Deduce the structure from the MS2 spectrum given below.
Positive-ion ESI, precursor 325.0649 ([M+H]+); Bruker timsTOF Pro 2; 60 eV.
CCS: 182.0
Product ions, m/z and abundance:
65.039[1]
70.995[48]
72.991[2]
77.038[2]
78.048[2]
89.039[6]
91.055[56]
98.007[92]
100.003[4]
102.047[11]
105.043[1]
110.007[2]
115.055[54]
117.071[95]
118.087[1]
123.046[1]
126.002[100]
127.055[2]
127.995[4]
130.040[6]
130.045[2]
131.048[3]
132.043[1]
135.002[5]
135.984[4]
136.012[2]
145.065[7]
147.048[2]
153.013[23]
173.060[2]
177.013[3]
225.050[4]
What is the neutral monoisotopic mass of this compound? 324.0569
What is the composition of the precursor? C17H13N2O3S+
Assigned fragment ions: 153.013 C6H5N2OS+; 145.065 C10H9O+; 135.984 C6H2NOS+; 135.002 C6H3N2S+; 130.040 C9H6O+; 117.071 C9H9+; 115.055 C9H7+; 102.047 C8H6+
Molecular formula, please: C17H12N2O3S
What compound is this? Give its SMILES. CCc1cc(=O)oc2cc(Oc3ncnc4ccsc34)ccc12
